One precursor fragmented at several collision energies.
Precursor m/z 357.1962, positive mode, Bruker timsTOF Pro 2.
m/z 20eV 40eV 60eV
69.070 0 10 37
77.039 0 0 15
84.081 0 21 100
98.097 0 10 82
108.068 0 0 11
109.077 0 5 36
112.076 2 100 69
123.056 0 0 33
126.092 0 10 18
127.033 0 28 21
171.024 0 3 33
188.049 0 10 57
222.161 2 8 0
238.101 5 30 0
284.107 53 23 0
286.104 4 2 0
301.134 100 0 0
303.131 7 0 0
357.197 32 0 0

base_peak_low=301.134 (C12H21N4O3S+); base_peak_high=84.081 (C5H10N+)
Question: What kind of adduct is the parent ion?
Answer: [M+H]+
Question: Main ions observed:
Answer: 301.134 C12H21N4O3S+, 284.107 C12H18N3O3S+, 238.101 C11H16N3OS+, 188.049 C6H10N3O2S+, 127.033 C5H7N2S+, 126.092 C7H12NO+, 112.076 C6H10NO+, 109.077 C6H9N2+
Question: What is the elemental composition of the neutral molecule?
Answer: C16H28N4O3S
Question: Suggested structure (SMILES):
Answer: Cc1nn(CC(=O)N2CCCCC2)c(C)c1S(=O)(=O)NC(C)(C)C
Question: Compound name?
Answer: N-tert-butyl-3,5-dimethyl-1-[2-oxo-2-(piperidin-1-yl)ethyl]-1H-pyrazole-4-sulfonamide
